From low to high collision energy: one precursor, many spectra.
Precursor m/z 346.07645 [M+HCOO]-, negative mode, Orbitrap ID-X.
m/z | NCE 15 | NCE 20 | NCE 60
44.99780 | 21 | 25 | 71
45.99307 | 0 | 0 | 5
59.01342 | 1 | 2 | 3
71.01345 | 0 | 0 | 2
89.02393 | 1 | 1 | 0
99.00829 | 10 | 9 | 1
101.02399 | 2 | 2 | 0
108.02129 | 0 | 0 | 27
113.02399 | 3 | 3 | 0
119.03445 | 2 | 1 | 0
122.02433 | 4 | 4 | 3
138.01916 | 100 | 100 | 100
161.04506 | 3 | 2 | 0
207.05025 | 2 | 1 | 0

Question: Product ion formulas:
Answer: 138.01916 C6H4NO3-, 108.02129 C6H4O2-, 99.00829 C4H3O3-, 44.99780 CHO2-
Question: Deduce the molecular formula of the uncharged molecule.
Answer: C12H15NO8
Question: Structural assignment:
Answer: O=[N+]([O-])c1ccccc1OC1OC(CO)C(O)C(O)C1O
